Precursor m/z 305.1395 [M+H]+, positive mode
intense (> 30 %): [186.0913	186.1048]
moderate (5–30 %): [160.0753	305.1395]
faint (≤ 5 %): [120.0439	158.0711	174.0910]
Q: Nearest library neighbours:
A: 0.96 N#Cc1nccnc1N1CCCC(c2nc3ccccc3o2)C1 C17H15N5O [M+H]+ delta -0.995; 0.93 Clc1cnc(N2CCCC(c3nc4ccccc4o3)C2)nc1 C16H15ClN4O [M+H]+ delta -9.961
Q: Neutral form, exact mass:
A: 304.1324
Q: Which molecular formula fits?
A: C18H16N4O
Q: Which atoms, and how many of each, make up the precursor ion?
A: C18H17N4O+
Q: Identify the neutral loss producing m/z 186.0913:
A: C6H5N3
Q: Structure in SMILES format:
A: N#Cc1ccc(N2CCCC(c3nc4ccccc4o3)C2)nc1
Q: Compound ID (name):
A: 6-[3-(1,3-Benzoxazol-2-yl)piperidin-1-yl]pyridine-3-carbonitrile
Q: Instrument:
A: Orbitrap ID-X
Q: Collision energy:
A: NCE 30
